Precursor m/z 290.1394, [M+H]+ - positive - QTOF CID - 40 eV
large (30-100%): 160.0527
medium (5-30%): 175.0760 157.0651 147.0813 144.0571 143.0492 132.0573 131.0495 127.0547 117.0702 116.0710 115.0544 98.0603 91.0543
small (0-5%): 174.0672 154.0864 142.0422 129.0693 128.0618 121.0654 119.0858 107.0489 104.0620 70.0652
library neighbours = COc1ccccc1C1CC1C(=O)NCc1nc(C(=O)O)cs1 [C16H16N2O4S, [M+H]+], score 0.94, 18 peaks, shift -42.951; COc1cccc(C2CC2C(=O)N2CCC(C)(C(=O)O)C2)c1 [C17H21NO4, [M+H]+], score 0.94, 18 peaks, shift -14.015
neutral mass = 289.1314
candidate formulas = C16H19NO4 (+2.5 ppm), C16H20ClN3 (-8.5 ppm), C7H18F3N7S (+8.6 ppm), C13H23NO4S (-9.2 ppm); 22 CHNOPSFCl formulas within 10 ppm
formula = C16H19NO4
fragments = 160.0527 C10H8O2+; 147.0813 C10H11O+; 144.0571 C10H8O+; 132.0573 C9H8O+; 91.0543 C7H7+
groups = carboxylic acid; amide; methoxy; benzene ring; pyrrolidine
smiles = C1(C(=O)N2CCC(C(=O)O)C2)CC1c1cccc(OC)c1
